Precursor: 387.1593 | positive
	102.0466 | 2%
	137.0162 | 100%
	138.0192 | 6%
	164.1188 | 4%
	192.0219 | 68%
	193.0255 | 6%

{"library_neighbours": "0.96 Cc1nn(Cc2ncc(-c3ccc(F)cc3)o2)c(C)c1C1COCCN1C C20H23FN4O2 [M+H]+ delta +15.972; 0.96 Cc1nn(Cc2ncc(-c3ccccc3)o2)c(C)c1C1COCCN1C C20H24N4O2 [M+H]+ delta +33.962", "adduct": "[M+H]+", "formula": "C20H23ClN4O2", "precursor_ion": "C20H24ClN4O2+", "rdbe": "11", "name": "3-(1-{[5-(4-chlorophenyl)-1,3-oxazol-2-yl]methyl}-3,5-dimethyl-1H-pyrazol-4-yl)-4-methylmorpholine", "smiles": "Cc1nn(Cc2ncc(-c3ccc(Cl)cc3)o2)c(C)c1C1COCCN1C", "instrument": "Bruker timsTOF Pro 2", "collision_energy": "40 eV", "ccs": "201.8"}
